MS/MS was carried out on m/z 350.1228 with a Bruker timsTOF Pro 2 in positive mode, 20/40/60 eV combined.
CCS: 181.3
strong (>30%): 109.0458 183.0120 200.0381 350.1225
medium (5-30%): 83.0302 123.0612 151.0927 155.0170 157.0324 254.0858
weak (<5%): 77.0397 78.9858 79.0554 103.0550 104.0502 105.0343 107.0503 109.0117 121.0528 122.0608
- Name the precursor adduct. [M+H]+
- Empirical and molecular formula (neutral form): C18H20FNO3S
- Determine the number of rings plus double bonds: 9
- In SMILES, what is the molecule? CC(C)(CNC(=O)c1cccc(S(C)(=O)=O)c1)c1ccccc1F
